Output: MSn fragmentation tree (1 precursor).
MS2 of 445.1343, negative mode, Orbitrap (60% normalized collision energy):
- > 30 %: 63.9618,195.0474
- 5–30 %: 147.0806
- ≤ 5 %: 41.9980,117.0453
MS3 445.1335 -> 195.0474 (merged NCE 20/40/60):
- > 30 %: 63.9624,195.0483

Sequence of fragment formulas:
C24H21N4O3S- -(C16H12NO2)-> C8H9N3OS-
How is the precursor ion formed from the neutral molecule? [M-H]-
Which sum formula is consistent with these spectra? C24H22N4O3S
Write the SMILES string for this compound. O=S(=O)(Nc1ccccc1Cc1nc(-c2cccnc2)no1)c1ccc2c(c1)CCCC2
